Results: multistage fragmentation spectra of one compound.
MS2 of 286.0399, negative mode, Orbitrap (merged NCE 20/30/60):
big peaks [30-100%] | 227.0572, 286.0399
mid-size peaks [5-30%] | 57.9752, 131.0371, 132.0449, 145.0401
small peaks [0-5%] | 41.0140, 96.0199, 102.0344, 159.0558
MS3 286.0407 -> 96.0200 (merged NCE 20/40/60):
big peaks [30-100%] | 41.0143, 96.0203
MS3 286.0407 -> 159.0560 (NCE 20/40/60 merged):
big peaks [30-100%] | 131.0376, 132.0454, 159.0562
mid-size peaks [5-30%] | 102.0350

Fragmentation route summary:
C12H8N5O2S- -(C3HN3OS)-> C9H7N2O-
{"adduct": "[M-H]-", "formula": "C12H9N5O2S", "name": "2-(1-oxophthalazin-2(1H)-yl)-N-(1,3,4-thiadiazol-2-yl)acetamide", "smiles": "O=C(Cn1ncc2ccccc2c1=O)Nc1nncs1"}
